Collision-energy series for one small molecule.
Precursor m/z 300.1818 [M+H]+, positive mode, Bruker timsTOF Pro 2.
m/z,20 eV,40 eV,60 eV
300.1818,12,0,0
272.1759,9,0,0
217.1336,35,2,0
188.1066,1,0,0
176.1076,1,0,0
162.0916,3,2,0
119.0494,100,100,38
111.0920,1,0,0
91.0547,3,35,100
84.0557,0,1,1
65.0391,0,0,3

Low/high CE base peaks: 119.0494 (C8H7O+) / 91.0547 (C7H7+).
Question: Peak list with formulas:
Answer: 217.1336 C13H17N2O+; 119.0494 C8H7O+; 91.0547 C7H7+
Question: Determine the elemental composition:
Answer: C16H21N5O
Question: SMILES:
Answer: c1(CN2CCN(C(=O)c3ccc(C)cc3)CC2)cnnn1C
